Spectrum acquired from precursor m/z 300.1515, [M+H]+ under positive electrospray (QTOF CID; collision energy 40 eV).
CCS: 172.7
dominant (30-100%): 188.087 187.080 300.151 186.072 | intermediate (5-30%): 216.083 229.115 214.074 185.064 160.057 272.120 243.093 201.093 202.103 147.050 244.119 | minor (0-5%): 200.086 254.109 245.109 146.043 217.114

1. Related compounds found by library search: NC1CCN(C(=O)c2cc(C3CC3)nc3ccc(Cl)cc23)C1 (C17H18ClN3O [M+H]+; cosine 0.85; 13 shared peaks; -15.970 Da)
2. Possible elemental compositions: C14H19F2N3O2 (-1.0 ppm), C17H18FN3O (+2.8 ppm), C16H23ClFNO (-3.3 ppm), C10H15F2N9 (+7.9 ppm); 24 CHNOPSFCl formulas within 10 ppm
3. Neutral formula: C17H18FN3O
4. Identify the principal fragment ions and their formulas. 188.087 C12H11FN+; 187.080 C12H10FN+; 186.072 C12H9FN+
5. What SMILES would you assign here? NC1CCN(C(=O)c2cc(C3CC3)nc3ccc(F)cc23)C1
6. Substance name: (3R)-1-(2-cyclopropyl-6-fluoroquinoline-4-carbonyl)pyrrolidin-3-amine
